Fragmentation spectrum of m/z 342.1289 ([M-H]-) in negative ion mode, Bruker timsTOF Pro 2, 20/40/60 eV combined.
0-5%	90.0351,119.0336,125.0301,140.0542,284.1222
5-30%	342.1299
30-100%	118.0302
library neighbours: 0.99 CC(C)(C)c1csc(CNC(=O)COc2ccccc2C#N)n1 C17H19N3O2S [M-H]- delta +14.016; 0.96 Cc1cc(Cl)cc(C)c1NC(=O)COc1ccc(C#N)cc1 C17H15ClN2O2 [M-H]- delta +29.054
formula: C18H21N3O2S
smiles: CC(NC(=O)COc1ccc(C#N)cc1)c1nc(C(C)(C)C)cs1
